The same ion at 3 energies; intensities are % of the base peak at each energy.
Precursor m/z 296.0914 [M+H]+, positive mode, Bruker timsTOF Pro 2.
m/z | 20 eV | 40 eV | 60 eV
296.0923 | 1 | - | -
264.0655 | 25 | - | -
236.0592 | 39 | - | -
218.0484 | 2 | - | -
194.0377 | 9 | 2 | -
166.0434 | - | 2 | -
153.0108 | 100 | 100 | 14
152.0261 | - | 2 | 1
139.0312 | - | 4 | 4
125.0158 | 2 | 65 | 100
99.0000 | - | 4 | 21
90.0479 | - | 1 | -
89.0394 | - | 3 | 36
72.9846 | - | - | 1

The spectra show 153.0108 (C8H6ClO+) as the strongest signal at low energy, with 125.0158 (C7H6Cl+) taking its place at high energy.
Q: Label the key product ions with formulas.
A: 264.0655 C11H11ClN5O+, 153.0108 C8H6ClO+, 125.0158 C7H6Cl+, 89.0394 C7H5+
Q: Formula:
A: C12H14ClN5O2
Q: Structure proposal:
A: COCC(NC(=O)c1ccc(C)c(Cl)c1)c1nnn[nH]1
